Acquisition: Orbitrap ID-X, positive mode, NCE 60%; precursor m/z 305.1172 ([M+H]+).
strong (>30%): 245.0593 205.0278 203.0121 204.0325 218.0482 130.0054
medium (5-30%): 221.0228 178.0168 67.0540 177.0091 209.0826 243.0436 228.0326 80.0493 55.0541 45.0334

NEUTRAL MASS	304.1091
PRECURSOR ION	C15H18ClN4O+
FRAGMENTS	245.0593 C12H10ClN4+, 218.0482 C11H9ClN3+, 205.0278 C9H6ClN4+, 204.0325 C10H7ClN3+, 203.0121 C9H4ClN4+
FORMULA	C15H17ClN4O
RDBE	9
GROUPS	alcohol, aniline nitrogen, nitrile, pyridine, pyrrolidine, imidazole, aryl chloride
SMILES	C1CC(CC(C)O)N(c2nc3cc(Cl)ccn3c2C#N)C1
NAME	7-chloro-2-[2-(2-hydroxypropyl)pyrrolidin-1-yl]imidazo[1,2-a]pyridine-3-carbonitrile
